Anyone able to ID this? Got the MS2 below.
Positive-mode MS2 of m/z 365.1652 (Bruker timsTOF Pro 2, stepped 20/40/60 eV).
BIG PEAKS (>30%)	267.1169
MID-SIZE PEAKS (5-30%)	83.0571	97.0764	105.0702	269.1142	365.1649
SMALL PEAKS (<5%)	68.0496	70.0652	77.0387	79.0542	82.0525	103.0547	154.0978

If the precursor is [M+H]+, then M = 365.1652 - 1.0073 = 364.1579 Da.
Formula: C17H24N4O3S, +2.8 ppm, RDBE 8 (one of 76 candidates at 10 ppm).
Fragments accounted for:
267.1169 C13H19N2O2S+, loss of C4H6N2O
105.0702 C8H9+, loss of C9H16N4O3S
97.0764 C5H9N2+, loss of C12H16N2O3S
Observed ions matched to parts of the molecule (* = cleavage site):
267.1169 *CN1CCN(S(=O)(=O)c2ccccc2CC)CC1
105.0702 *c1ccccc1CC
97.0764 *CN1CCN(*)CC1
Confirmed: CCc1nc(CN2CCN(S(=O)(=O)c3ccccc3CC)CC2)no1 (C17H24N4O3S).
